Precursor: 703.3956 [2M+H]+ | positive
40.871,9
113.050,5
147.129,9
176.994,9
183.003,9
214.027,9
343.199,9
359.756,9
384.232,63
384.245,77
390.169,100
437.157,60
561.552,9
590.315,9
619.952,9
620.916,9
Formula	C21H25N3O2
Precursor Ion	C42H51N6O4+
Name	N-[3-(4-aminopiperidin-1-yl)-3-oxo-1-phenylpropyl]benzamide
Smiles	NC1CCN(C(=O)CC(NC(=O)c2ccccc2)c2ccccc2)CC1
Instrument	Bruker timsTOF Pro 2
Collision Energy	20 eV
Ccs	285.3
